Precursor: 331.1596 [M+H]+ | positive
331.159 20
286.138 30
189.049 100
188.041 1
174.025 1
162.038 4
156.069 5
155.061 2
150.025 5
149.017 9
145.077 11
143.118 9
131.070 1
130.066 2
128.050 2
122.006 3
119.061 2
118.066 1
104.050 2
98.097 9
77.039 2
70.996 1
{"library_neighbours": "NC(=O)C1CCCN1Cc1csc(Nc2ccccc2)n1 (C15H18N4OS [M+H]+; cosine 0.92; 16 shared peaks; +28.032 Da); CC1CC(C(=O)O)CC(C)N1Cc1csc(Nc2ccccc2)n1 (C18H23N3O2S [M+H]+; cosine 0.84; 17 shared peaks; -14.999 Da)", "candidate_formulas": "C17H22N4OS (+2.7 ppm), C11H24F2N4O3S (-4.2 ppm), C19H23ClN2O (+7.4 ppm), C18H23N2O2P (+7.9 ppm), C16H21F3N2O2 (-9.7 ppm); 46 CHNOPSFCl formulas within 10 ppm", "formula": "C17H22N4OS", "precursor_ion": "C17H23N4OS+", "fragments": "286.138 C16H20N3S+, 189.049 C10H9N2S+, 149.017 C7H5N2S+, 143.118 C7H15N2O+, 98.097 C6H12N+", "diagnostic_ions": "77.039 = phenyl", "smiles": "CC1(C(N)=O)CCCCN1Cc1csc(Nc2ccccc2)n1", "instrument": "Bruker timsTOF Pro 2", "collision_energy": "stepped 20/40/60 eV", "ccs": "178.9"}
